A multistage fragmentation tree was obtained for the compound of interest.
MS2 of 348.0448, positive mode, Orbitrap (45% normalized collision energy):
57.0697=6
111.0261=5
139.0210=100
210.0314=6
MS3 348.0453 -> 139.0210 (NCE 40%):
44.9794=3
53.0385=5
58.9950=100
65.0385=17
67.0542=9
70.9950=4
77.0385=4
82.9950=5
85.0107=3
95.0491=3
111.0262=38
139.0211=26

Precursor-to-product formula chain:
C13H15N3NaO3S2+ -(C6H8N3NaO2S)-> C7H7OS+
Adduct	[M+Na]+
Formula	C13H15N3O3S2
Smiles	Cc1scc(C(=O)NS(=O)(=O)c2cnc3n2CCC3)c1C
